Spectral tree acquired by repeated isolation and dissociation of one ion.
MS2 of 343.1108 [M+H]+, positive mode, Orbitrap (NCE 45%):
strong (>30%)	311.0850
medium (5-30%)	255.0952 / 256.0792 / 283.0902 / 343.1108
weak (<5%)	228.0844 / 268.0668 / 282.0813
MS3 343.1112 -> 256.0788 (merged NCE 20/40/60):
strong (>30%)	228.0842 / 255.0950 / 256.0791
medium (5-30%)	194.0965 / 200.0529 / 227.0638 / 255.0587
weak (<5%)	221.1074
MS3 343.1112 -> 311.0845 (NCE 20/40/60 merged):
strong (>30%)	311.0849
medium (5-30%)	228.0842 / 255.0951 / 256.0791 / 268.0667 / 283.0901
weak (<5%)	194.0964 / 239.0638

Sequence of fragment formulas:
C18H19N2O3S+ -(C3H5NO2)-> C15H14NOS+
C18H19N2O3S+ -(CH4O)-> C17H15N2O2S+
- What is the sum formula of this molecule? C18H18N2O3S
- Molecular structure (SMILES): C1CCCc2nc3sc(C(=O)OC)c(N)c3c(-c3ccc(C)o3)c21
- Molecule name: methyl 3-amino-4-(5-methyl-2-furyl)-5,6,7,8-tetrahydrothieno[2,3-b]quinoline-2-carboxylate
